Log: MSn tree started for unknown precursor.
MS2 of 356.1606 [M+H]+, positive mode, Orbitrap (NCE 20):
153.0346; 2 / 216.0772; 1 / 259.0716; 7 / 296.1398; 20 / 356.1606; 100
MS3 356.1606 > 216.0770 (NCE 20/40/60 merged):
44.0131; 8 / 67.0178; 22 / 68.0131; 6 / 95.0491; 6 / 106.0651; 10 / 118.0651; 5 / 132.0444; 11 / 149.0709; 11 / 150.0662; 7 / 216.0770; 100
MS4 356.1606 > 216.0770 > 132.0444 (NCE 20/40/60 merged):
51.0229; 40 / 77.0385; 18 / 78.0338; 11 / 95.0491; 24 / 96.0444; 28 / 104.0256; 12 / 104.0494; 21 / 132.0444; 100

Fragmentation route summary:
C19H22N3O4+ -(C8H12O2)-> C11H10N3O2+
Question: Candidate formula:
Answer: C19H21N3O4
Question: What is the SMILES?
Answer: COC(=O)Cc1cc(=O)n(-c2ccc(C(=O)N3C4CCC3CC4)cc2)[nH]1
